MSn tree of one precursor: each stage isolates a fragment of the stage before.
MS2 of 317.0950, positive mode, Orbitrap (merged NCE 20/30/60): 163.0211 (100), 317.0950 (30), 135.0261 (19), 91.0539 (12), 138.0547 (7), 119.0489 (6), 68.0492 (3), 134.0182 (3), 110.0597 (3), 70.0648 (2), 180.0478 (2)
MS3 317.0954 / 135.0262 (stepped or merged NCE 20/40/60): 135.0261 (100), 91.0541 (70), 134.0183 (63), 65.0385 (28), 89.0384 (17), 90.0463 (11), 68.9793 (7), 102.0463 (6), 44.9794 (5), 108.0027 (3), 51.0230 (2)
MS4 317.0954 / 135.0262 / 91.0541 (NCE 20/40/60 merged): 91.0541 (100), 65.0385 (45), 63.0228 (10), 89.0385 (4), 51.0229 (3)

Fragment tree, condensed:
C16H17N2O3S+, minus C8H10N2O3 gives C8H7S+, minus CS gives C7H7+
- Which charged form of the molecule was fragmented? [M+H]+
- Assigned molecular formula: C16H16N2O3S
- Output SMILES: Cc1noc(C)c1CC(=O)NCc1cc(-c2ccco2)cs1
